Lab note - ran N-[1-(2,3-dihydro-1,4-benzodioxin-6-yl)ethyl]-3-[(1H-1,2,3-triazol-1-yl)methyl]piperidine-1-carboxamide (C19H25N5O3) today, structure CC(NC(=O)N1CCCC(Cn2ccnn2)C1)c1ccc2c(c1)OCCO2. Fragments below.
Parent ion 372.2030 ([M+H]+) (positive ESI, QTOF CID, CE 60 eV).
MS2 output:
MINOR [up to 5%]	193.109 [C9H13N4O+],137.060 [C8H9O2+],135.044 [C8H7O2+],105.070 [C8H9+],98.097 [C6H12N+],77.039 [C6H5+],65.039 [C5H5+]
MODERATE [5 to 30%]	117.070 [C9H9+],115.054 [C9H7+],107.049 [C7H7O+],79.054 [C6H7+]
MAJOR [over 30%]	163.076 [C10H11O2+],119.050 [C8H7O+],91.054 [C7H7+]
CCS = 193.9
